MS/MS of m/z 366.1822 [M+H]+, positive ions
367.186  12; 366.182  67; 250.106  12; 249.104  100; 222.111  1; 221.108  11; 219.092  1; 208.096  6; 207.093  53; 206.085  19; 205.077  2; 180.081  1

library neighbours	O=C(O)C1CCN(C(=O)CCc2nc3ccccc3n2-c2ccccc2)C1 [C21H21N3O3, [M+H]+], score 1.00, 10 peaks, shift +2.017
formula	C21H23N3O3
precursor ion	C21H24N3O3+
fragments	249.104 C16H13N2O+; 221.108 C15H13N2+; 207.093 C14H11N2+; 206.085 C14H10N2+
smiles	O=C(CCc1nc2ccccc2n1-c1ccccc1)NCC1COCCO1
instrument	Bruker timsTOF Pro 2
collision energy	20/40/60 eV combined
ccs	196.1
